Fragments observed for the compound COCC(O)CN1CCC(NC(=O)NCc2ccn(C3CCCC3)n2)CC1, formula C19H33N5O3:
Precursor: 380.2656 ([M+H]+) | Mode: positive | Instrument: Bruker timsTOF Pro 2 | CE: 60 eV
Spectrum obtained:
dominant (30-100%) at m/z 81.0453 [C4H5N2+] / 139.0871 [C7H11N2O+].
intermediate (5-30%) at m/z 94.0659 [C6H8N+] / 96.0815 [C6H10N+] / 98.0969 [C6H12N+] / 122.0967 [C8H12N+] / 149.1077 [C9H13N2+] / 165.1028 [C9H13N2O+] / 183.1129 [C9H15N2O2+] / 215.1392 [C10H19N2O3+].
minor (0-5%) at m/z 70.0658 [C4H8N+].
CCS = 197.8
